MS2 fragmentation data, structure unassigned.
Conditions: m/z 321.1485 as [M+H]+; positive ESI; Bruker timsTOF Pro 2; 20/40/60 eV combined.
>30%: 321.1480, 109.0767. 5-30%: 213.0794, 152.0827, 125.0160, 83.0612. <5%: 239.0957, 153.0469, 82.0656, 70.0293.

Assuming [M+H]+, subtracting the adduct gives 321.1485 - 1.0073 = 320.1412 Da for the neutral.
Of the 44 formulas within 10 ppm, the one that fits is C16H21ClN4O (+2.6 ppm, RDBE 8).
MS2 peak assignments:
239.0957 C12H16ClN2O+, loss of C4H6N2
213.0794 C10H14ClN2O+, loss of C6H8N2
152.0827 C7H10N3O+, loss of C9H12ClN
125.0160 C7H6Cl+, loss of C9H16N4O; chlorobenzyl
109.0767 C6H9N2+, loss of C10H13ClN2O
83.0612 C4H7N2+, loss of C12H15ClN2O
Which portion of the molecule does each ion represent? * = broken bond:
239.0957 *C(C)NC(=O)NC(C)Cc1ccccc1Cl
213.0794 *NC(=O)NC(C)Cc1ccccc1Cl
152.0827 *C(=O)NC(C)c1cnn(C)c1
125.0160 *Cc1ccccc1Cl
Structure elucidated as CC(Cc1ccccc1Cl)NC(=O)NC(C)c1cnn(C)c1; its formula is C16H21ClN4O.
